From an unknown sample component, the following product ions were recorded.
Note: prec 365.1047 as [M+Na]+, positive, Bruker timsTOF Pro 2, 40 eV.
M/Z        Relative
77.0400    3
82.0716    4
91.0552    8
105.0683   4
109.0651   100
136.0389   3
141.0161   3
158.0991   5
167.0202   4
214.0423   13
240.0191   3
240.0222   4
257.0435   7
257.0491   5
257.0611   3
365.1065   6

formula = C17H18N4O2S
groups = urea, benzene ring, furan
smiles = Cc1ccc(C(C)NC(=O)NCc2nnc(-c3ccccc3)s2)o1
name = 1-[1-(5-methylfuran-2-yl)ethyl]-3-[(5-phenyl-1,3,4-thiadiazol-2-yl)methyl]urea
